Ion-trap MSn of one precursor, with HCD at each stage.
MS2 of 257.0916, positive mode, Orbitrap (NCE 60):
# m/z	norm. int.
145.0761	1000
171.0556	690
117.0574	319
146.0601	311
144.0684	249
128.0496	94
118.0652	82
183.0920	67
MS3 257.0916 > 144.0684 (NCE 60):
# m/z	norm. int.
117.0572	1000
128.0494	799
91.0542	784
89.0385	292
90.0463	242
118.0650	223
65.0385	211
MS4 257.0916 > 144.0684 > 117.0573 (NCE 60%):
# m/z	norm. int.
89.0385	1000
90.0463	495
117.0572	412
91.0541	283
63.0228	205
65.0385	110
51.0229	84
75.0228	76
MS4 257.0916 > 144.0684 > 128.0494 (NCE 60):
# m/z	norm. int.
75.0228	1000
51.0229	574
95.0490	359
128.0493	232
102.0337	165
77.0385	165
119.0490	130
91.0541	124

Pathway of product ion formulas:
C14H13N2O3+ -(C5H5O3)-> C9H8N2+ -(CHN)-> C8H7N+
C14H13N2O3+ -(C5H5O3)-> C9H8N2+ -(H2N)-> C9H6N+
Question: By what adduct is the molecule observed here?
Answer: [M+H]+
Question: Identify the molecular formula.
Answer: C14H12N2O3
Question: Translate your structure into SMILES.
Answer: O=C(O)C1CC1C(=O)Nc1ccc2ncccc2c1
